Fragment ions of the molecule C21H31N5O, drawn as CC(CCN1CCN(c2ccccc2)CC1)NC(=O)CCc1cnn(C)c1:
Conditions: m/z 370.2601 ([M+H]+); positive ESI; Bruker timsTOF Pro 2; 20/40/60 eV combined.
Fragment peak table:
(83.0607, 26) [C4H7N2+] (95.0607, 717) [C5H7N2+] (136.0873, 121) [C7H10N3+] (137.0714, 676) [C7H9N2O+] (175.1232, 29) [C11H15N2+] (180.1137, 33) [C9H14N3O+] (208.1450, 787) [C11H18N3O+] (370.2610, 999) [C21H32N5O+]
